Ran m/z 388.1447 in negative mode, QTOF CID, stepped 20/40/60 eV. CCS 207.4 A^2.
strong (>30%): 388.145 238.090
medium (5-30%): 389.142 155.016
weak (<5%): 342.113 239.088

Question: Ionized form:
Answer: [M-H]-
Question: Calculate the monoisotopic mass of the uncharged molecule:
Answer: 389.1522
Question: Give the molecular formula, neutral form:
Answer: C18H23N5O3S
Question: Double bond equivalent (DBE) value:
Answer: 10
Question: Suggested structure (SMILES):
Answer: Cc1ccc(S(=O)(=O)NC(CC(C)C)c2nc(-c3ccn(C)n3)no2)cc1
